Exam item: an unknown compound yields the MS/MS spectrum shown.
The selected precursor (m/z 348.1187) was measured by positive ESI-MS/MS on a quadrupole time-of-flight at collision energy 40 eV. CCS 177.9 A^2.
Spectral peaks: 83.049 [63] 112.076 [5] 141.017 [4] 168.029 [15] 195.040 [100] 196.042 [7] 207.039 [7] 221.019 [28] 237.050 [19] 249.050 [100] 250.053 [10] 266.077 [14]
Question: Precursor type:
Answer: [M+H]+
Question: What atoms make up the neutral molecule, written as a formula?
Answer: C17H18FN3O2S
Question: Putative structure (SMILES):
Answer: CC1CC1C(=O)NCCC(=O)Nc1scnc1-c1ccc(F)cc1
